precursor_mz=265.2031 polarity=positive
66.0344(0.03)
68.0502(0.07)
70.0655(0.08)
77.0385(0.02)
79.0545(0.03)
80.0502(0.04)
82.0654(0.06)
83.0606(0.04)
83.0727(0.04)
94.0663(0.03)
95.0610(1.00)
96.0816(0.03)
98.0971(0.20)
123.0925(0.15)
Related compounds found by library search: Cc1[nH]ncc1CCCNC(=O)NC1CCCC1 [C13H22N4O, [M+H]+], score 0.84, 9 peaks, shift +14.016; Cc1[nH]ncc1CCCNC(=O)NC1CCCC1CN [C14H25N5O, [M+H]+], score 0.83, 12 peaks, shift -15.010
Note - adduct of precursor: [M+H]+
Exact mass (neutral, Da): 264.1950
What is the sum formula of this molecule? C14H24N4O
Notes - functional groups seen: amide; secondary amine; piperidine; pyrazole
Resolved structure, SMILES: Cc1[nH]ncc1CCCNC(=O)C1CCCNC1C
Compound: 2-methyl-N-[3-(5-methyl-1H-pyrazol-4-yl)propyl]piperidine-3-carboxamide
Which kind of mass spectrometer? Bruker timsTOF Pro 2
Collision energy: 60 eV
Collision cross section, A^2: 163.4
